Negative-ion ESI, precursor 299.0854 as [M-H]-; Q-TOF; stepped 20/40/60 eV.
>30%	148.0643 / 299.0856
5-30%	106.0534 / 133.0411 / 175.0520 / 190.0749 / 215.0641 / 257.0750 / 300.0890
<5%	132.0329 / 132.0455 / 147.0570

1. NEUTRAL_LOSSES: C2H2O (ketene) to 257.0750
2. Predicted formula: C13H14F2N2O4
3. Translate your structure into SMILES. CC(=O)Nc1cc(NC(C)=O)cc(C(=O)OCC(F)F)c1
